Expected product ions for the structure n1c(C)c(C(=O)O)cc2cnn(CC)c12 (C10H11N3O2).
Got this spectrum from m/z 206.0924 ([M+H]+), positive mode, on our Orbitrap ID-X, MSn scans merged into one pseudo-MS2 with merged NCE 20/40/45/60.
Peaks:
#mass/charge Int. label
178.0610 100.0 C8H8N3O2+
206.0924 84.2 C10H12N3O2+
132.0555 61.0 C7H6N3+
160.0503 47.8 C8H6N3O+
105.0446 45.7
51.0229 24.7
122.0599 20.3
150.0548 19.2
78.0337 19.2
95.0490 5.5
77.0384 4.8
94.0650 4.6
